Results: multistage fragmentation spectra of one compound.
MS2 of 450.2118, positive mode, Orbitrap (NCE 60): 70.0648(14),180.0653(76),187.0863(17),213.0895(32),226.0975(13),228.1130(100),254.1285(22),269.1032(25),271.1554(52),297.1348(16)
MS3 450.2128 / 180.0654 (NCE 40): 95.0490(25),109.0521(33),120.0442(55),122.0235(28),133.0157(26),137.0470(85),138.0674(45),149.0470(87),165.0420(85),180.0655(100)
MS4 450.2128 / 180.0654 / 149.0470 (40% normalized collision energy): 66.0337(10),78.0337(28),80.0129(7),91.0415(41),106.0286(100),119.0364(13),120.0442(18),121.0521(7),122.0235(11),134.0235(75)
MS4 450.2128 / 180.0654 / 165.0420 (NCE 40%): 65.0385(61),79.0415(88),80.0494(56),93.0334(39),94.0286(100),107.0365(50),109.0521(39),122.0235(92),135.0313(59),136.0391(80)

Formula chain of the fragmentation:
C24H28N5O4+, minus C15H18N4O gives C9H10NO3+, minus CH3O gives C8H7NO2+
C24H28N5O4+, minus C15H18N4O gives C9H10NO3+, minus CH3 gives C8H7NO3+
{"adduct": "[M+H]+", "formula": "C24H27N5O4", "smiles": "COc1ccc(-c2ccc(N3CCN(C(=O)Nc4cc(OC)cc(OC)c4)CC3)nn2)cc1"}
